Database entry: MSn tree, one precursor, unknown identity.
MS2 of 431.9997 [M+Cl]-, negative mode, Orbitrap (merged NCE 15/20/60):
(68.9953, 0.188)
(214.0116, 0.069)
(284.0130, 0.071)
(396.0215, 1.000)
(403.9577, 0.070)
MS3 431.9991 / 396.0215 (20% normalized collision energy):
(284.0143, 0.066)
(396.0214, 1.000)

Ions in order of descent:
C16H10Cl2F6NO2-, minus ClH gives C16H9ClF6NO2-
Which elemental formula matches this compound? C16H10ClF6NO2. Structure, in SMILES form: O=C(Nc1ccc(C(O)(C(F)(F)F)C(F)(F)F)cc1)c1ccccc1Cl.
